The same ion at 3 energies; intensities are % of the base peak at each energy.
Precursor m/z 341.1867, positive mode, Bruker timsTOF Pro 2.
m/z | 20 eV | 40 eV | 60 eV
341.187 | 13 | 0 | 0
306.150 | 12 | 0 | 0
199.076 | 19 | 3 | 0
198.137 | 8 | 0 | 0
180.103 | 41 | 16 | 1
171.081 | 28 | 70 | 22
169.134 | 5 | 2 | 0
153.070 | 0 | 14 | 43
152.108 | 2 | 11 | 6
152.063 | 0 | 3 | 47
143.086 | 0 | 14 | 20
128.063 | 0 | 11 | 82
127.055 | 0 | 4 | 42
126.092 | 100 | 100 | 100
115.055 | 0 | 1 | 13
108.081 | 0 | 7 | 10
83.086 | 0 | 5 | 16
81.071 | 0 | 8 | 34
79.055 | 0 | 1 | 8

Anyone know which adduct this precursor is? [M+H]+
Composition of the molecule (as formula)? C20H24N2O3
Can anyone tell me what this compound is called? 3-[2-(naphthalen-1-yloxy)propanamido]cyclohexane-1-carboxamide
Tentative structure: CC(Oc1cccc2ccccc12)C(=O)NC1CCCC(C(N)=O)C1
